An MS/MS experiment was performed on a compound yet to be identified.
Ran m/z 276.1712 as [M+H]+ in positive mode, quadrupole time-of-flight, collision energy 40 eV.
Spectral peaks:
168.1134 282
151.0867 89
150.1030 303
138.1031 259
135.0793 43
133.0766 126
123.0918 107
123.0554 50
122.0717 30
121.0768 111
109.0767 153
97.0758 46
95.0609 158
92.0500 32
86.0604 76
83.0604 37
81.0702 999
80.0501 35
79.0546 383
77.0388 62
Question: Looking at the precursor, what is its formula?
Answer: C15H22N3O2+
Question: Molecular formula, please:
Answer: C15H21N3O2
Question: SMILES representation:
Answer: Cn1cc(C2OCCC2NC(=O)C2CC=CCC2)cn1
